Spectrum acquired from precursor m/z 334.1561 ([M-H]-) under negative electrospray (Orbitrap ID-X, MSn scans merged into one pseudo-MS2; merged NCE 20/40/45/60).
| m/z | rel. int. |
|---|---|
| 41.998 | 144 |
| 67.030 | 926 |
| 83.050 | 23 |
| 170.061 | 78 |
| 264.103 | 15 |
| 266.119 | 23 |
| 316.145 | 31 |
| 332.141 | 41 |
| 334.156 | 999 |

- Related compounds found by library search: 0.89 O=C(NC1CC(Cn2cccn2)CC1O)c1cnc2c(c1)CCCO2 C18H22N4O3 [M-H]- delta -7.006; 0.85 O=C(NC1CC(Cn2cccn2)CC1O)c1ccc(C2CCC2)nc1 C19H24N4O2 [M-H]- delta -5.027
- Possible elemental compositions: C20H21N3O2 (0.0 ppm), C11H23FN7O2P (-0.3 ppm), C14H26ClF4NO (-1.6 ppm), C12H25N5O4S (+1.9 ppm); 19 CHNOPSFCl formulas within 5 ppm
- Formula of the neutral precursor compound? C20H21N3O2
- What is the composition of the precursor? C20H20N3O2-
- Structure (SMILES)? O=C(NC1CC(Cn2ccnc2)CC1O)c1ccc2ccccc2c1
